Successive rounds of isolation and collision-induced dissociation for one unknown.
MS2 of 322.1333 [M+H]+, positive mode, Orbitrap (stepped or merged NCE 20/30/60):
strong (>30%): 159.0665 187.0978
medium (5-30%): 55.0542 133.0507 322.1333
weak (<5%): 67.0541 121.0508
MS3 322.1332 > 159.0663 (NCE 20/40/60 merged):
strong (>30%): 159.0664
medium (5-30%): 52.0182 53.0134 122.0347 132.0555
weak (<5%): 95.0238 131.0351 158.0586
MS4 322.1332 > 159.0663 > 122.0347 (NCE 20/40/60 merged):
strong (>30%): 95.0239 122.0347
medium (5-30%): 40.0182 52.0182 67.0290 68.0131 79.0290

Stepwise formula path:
C14H20N5O2S+ -(C6H13NO2S)-> C8H7N4+
Q: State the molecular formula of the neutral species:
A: C14H19N5O2S
Q: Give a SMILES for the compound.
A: N1(c2nccc(C#N)n2)CCCC(N(C)S(=O)(=O)C2CC2)C1
Q: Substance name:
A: N-[1-(4-cyanopyrimidin-2-yl)piperidin-3-yl]-N-methylcyclopropanesulfonamide
